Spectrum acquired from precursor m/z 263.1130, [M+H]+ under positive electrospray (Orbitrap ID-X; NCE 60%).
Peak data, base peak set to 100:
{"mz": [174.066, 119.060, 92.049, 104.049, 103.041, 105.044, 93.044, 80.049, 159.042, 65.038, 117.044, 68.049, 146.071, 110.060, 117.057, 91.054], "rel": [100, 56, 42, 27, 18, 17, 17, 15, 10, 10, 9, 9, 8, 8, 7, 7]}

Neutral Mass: 262.1066
Precursor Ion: C12H15N4O3+
Fragments: 174.066 C9H8N3O+, 159.042 C8H5N3O+, 117.044 C7H5N2+, 93.044 C5H5N2+, 68.049 C4H6N+
Formula: C12H14N4O3
Rdbe: 8
Groups: carboxylic acid; amide; pyrazole
Smiles: CC(NC(=O)c1cnn(C)c1-n1cccc1)C(=O)O
